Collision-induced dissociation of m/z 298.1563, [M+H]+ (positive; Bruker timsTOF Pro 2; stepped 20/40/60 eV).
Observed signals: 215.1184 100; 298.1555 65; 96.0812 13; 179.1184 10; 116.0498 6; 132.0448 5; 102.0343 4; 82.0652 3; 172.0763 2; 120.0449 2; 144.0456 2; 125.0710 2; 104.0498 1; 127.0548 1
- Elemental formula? C17H19N3O2
- Suggested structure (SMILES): Cc1cc(CN2CCC(Oc3ccc(C#N)cc3)CC2)no1
